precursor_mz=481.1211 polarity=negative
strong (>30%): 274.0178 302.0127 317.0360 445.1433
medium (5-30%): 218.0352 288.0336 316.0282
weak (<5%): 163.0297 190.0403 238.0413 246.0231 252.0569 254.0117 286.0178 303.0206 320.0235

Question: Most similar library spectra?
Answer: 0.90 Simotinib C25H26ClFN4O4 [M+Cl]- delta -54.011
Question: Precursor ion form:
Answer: [M+Cl]-
Question: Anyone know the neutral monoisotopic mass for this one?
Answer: 446.1521
Question: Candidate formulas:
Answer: C10H24ClF5N10S (+0.5 ppm), C22H24ClFN4O3 (-0.9 ppm), C15H30Cl2FN6O2P (-2.7 ppm), C11H25F2N10O3PS (-4.6 ppm); 125 CHNOPSFCl formulas within 5 ppm
Question: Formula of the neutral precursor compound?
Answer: C22H24ClFN4O3
Question: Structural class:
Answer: Benzodiazines
Question: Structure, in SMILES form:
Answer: COc1cc2ncnc(Nc3ccc(F)c(Cl)c3)c2cc1OCCCN1CCOCC1
Question: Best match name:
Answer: Gefitinib
Question: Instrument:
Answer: Orbitrap ID-X, MSn scans merged into one pseudo-MS2
Question: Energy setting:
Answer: merged NCE 15/20/40/60
